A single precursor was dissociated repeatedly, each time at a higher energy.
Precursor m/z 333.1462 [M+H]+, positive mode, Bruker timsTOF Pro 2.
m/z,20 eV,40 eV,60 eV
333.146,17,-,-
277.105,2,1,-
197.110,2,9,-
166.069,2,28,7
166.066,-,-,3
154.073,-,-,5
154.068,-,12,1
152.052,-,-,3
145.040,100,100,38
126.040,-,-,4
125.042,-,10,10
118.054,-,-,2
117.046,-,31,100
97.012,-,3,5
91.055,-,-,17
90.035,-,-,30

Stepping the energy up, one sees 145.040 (C8H5N2O+) lose its lead to 117.046 (C7H5N2+).
{"fragments": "145.040 C8H5N2O+; 117.046 C7H5N2+; 90.035 C6H4N+", "formula": "C18H16N6O", "smiles": "N#Cc1ccc(N2CCN(C(=O)c3ccc4[nH]cnc4c3)CC2)nc1"}
